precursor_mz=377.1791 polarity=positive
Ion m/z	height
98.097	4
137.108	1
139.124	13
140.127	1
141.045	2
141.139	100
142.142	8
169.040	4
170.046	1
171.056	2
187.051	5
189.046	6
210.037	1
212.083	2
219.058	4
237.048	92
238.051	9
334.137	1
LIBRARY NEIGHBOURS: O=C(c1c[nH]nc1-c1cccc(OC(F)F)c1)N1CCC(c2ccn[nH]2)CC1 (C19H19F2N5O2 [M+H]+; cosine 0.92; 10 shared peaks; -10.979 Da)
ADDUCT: [M+H]+
FORMULA: C19H22F2N4O2
SMILES: O=C(c1c[nH]nc1-c1cccc(OC(F)F)c1)N1CCN2CCCCC2C1
INSTRUMENT: Bruker timsTOF Pro 2
COLLISION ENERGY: 40 eV
CCS: 179.8
